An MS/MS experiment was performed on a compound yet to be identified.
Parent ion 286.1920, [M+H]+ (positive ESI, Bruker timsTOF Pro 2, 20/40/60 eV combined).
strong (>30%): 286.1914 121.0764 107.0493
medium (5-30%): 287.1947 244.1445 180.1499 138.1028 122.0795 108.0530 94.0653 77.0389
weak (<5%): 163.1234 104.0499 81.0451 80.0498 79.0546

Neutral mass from [M+H]+: 286.1920 - 1.0073 = 285.1847 Da.
Mass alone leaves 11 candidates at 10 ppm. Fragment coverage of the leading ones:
C14H24FN3O2 -1.9 ppm, 86%
C17H23N3O +2.1 ppm, 89%
C10H20FN9 +7.6 ppm, 65%
C14H27N3OS -9.7 ppm, 86%
Most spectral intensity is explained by C17H23N3O; it sits at +2.1 ppm with RDBE 8.
So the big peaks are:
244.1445 C14H18N3O+, loss of propene (C3H6)
180.1499 C10H18N3+, loss of C7H6O
163.1234 C10H15N2+, loss of C7H9NO
138.1028 C7H12N3+, loss of C10H12O
121.0764 C7H9N2+, loss of C10H15NO
107.0493 C7H7O+, loss of C10H17N3; hydroxybenzyl
94.0653 C6H8N+, loss of C11H16N2O
81.0451 C4H5N2+, loss of C13H19NO
77.0389 C6H5+, loss of C11H19N3O; phenyl
Substructure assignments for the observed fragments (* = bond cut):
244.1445 *n1ncc2c1C(NCc1ccc(O)cc1)CCC2
180.1499 *NC1CCCc2cnn(C(C)C)c21
163.1234 *C1CCCc2cnn(C(C)C)c21
138.1028 *NC1CCCc2cnn(*)c21
Result: 4-({[1-(propan-2-yl)-4,5,6,7-tetrahydro-1H-indazol-7-yl]amino}methyl)phenol | C17H23N3O | CC(C)n1ncc2c1C(NCc1ccc(O)cc1)CCC2
